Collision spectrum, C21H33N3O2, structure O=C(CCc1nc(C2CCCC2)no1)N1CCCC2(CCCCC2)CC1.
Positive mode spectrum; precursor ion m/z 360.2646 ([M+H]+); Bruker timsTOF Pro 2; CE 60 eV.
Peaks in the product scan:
72.0448:7 79.0545:13 81.0706:54 83.0605:17 83.0861:10 84.0447:14 95.0860:81 97.1017:9 100.0398:68 109.1018:61 111.0920:9 112.0396:7 137.0714:21 165.0665:8 166.1596:20 168.1755:100 194.1544:9 194.1914:9 222.1861:53 250.1820:37
